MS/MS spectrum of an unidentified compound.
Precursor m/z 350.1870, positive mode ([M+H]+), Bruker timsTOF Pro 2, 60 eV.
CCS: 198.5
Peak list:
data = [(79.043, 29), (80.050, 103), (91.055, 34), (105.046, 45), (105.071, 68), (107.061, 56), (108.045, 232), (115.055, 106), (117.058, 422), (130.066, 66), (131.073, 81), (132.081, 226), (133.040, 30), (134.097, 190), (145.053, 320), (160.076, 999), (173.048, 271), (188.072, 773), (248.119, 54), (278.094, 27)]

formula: C21H23N3O2
smiles: CC1(C)C(=O)Nc2ccc(C(=O)N3CC(C)(C)C3c3cccnc3)cc21
name: 5-[3,3-dimethyl-2-(pyridin-3-yl)azetidine-1-carbonyl]-3,3-dimethyl-2,3-dihydro-1H-indol-2-one
